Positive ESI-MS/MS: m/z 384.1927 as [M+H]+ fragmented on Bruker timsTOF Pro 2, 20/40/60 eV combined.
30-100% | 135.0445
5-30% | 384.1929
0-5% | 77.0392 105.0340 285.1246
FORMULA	C21H25N3O4
FRAGMENTS	135.0445 C8H7O2+, 77.0392 C6H5+
SMILES	CC(C)(C)NC(=O)c1ccccc1NCC(=O)NCc1ccc2c(c1)OCO2
